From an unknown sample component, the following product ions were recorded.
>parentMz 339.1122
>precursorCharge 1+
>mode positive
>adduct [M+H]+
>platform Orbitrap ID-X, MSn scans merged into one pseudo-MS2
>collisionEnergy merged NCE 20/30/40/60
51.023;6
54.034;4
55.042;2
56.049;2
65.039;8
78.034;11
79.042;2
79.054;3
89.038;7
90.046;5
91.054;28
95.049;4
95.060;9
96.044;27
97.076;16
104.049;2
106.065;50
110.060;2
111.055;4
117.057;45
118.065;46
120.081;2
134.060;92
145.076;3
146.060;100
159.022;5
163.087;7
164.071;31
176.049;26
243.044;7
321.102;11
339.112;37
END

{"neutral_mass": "338.1049", "precursor_ion": "C14H19N4O4S+", "fragments": "146.060 C9H8NO+; 134.060 C8H8NO+; 118.065 C8H8N+; 117.057 C8H7N+; 106.065 C7H8N+", "formula": "C14H18N4O4S", "rdbe": "8", "groups": "carboxylic acid; sulfonamide; pyridine; pyrazole", "smiles": "N(CC(Cc1ccccn1)C(=O)O)S(=O)(=O)c1c(C)cnn1C"}
